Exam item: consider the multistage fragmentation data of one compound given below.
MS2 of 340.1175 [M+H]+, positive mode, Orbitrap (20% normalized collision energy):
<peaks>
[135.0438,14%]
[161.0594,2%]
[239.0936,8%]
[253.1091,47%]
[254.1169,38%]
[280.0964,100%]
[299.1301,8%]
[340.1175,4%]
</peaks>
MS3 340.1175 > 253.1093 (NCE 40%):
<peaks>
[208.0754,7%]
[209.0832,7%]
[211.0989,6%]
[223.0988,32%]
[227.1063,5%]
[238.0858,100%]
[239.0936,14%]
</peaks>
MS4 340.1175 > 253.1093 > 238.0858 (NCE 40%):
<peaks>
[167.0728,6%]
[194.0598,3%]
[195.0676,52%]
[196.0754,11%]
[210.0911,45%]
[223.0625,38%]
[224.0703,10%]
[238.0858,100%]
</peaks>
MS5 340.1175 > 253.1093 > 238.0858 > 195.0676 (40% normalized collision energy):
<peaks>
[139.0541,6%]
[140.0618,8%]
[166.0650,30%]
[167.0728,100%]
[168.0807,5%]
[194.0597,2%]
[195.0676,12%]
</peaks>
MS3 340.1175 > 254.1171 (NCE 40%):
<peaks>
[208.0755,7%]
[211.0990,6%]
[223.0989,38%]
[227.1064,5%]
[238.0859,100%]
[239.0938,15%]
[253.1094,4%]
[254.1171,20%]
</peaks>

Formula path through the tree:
C19H18NO5+ -(C3H3O3)-> C16H15NO2+ -(CH3)-> C15H12NO2+ -(C2H3O)-> C13H9NO+
C19H18NO5+ -(C3H2O3)-> C16H16NO2+
1. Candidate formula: C19H17NO5
2. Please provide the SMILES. c1cc(OC)ccc1-c1noc(CC(=O)O)c1-c1ccc(OC)cc1
3. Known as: mofezolac
